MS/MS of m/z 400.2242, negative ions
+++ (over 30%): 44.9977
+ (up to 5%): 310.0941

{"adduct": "[M+HCOO]-", "candidate_formulas": "C21H29N3O2 (+0.1 ppm), C12H31FN7O2P (-0.3 ppm), C16H32F3N3S (-2.6 ppm), C16H29F4N3O (+3.7 ppm), C19H34NO3P (-4.6 ppm); 14 CHNOPSFCl formulas within 5 ppm", "formula": "C21H29N3O2", "smiles": "Cc1nn(-c2ccccc2)cc1CNCC1CCC2(CCOCC2)C1O", "name": "2-({[(3-methyl-1-phenyl-1H-pyrazol-4-yl)methyl]amino}methyl)-8-oxaspiro[4.5]decan-1-ol", "instrument": "Orbitrap ID-X", "collision_energy": "NCE 15/20/60 merged"}
